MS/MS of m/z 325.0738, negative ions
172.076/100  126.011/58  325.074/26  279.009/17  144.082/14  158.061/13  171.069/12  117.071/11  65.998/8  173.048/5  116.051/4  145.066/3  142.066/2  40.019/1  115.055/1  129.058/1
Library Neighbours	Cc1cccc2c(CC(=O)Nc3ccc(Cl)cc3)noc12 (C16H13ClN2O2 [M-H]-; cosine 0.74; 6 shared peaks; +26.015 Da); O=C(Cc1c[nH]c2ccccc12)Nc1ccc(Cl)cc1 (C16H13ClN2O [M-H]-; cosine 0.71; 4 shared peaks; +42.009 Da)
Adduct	[M-H]-
Neutral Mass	326.0822
Formula	C18H15ClN2O2
Precursor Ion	C18H14ClN2O2-
Smiles	Cc1ccc(-c2cc(CC(=O)Nc3ccc(Cl)cc3)no2)cc1
Instrument	Orbitrap ID-X, MSn scans merged into one pseudo-MS2
Collision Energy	NCE 20/30/40/60 merged
